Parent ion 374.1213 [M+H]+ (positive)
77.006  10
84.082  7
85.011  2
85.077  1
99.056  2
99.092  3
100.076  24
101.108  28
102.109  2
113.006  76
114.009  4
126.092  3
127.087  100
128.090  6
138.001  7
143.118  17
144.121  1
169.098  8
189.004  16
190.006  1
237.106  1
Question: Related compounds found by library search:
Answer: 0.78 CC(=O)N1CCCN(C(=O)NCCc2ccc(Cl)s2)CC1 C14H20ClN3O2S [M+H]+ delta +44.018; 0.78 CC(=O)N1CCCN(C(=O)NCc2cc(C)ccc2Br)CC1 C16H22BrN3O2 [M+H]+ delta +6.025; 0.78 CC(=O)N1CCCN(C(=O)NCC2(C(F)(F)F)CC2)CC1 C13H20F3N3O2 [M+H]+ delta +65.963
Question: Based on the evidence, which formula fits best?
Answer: C15H23N3O4S2
Question: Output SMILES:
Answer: CCS(=O)(=O)c1ccc(CNC(=O)N2CCCN(C(C)=O)CC2)s1
Question: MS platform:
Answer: Bruker timsTOF Pro 2
Question: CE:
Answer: 40 eV
Question: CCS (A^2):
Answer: 174.4
